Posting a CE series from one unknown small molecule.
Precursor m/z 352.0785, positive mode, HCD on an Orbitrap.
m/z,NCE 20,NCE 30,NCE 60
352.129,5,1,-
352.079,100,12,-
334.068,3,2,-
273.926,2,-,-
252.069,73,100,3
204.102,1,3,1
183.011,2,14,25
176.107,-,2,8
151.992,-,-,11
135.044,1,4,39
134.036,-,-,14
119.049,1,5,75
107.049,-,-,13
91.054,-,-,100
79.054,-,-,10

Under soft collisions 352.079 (C15H18N3O3S2+) leads; under hard collisions 91.054 (C7H7+) leads.
- Precursor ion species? [M+H]+
- Assigned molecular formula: C15H17N3O3S2
- Proposed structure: c1csc(NC(=O)c2ccc(C)c(S(=O)(=O)N3CCCC3)c2)n1
